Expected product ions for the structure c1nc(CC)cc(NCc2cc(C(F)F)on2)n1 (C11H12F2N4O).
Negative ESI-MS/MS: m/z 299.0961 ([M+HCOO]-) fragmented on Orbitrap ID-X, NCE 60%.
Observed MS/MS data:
No. | Product m/z | Abund
----- | ----- | -----
1 | 44.9977 | 100
2 | 50.0031 | 26
3 | 65.9981 | 5
4 | 70.9934 | 6
5 | 118.0105 | 29
